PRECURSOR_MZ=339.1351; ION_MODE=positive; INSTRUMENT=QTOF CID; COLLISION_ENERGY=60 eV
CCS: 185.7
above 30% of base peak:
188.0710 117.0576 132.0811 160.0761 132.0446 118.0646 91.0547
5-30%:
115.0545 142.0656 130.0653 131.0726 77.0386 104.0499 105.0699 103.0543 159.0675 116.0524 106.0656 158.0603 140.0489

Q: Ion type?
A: [M+H]+
Q: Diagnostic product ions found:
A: 91.0547 = benzyl/tropylium; 77.0386 = phenyl
Q: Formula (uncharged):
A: C19H18N2O4
Q: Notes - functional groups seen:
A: carboxylic acid; amide; lactam; benzene ring
Q: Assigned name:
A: 2-[3-(1-methyl-2-oxo-1,2,3,4-tetrahydroquinoline-6-amido)phenyl]acetic acid
Q: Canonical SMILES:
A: CN1C(=O)CCc2cc(C(=O)Nc3cccc(CC(=O)O)c3)ccc21
